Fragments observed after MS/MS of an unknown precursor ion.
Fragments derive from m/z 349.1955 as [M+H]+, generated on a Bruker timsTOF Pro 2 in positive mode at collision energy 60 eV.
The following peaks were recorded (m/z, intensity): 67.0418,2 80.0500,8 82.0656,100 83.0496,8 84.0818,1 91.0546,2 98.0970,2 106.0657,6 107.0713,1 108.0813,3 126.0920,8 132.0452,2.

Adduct [M+H]+ -> M = 349.1955 - 1.0073 = 348.1882 Da
Taking C19H28N2O2S from the 40 candidates at 10 ppm (+3.1 ppm error, RDBE 7).
Fragment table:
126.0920 C7H12NO+, loss of C12H17NOS
106.0657 C7H8N+, loss of C12H21NO2S
83.0496 C5H7O+, loss of C14H22N2OS
82.0656 C5H8N+, loss of C14H21NO2S
80.0500 C5H6N+, loss of C14H23NO2S
Explained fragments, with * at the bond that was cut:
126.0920 *C(=O)CC1CCNCC1
106.0657 *Cc1cccc(N*)c1
83.0496 *C1CCOCC1
82.0656 *C1CCNCC1
Compound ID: N-{3-[(oxan-4-ylsulfanyl)methyl]phenyl}-2-(piperidin-4-yl)acetamide; molecular formula C19H28N2O2S; SMILES O=C(CC1CCNCC1)Nc1cccc(CSC2CCOCC2)c1
